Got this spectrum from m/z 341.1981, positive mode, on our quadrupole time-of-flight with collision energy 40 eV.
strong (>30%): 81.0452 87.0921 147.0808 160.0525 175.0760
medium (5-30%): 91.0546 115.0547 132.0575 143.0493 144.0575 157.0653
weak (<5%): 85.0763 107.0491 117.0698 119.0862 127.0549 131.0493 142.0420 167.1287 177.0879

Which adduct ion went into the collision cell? [M+H]+. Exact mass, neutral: 340.1899. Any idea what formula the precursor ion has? C19H25N4O2+. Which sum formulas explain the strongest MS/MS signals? 175.0760 C11H11O2+; 160.0525 C8H6N3O+; 147.0808 C10H11O+; 87.0921 C4H11N2+; 81.0452 C4H5N2+. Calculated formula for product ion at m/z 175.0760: C11H11O2+. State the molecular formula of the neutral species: C19H24N4O2. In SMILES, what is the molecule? COc1ccc(C2CC2C(=O)N2CCN(Cc3cn[nH]c3)CC2)cc1.
